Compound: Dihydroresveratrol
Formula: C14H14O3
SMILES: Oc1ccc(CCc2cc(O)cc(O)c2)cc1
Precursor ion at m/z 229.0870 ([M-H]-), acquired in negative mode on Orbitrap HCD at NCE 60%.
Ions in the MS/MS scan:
41.003[0.09]
81.034[1.00]
122.037[0.08]
123.044[0.24]
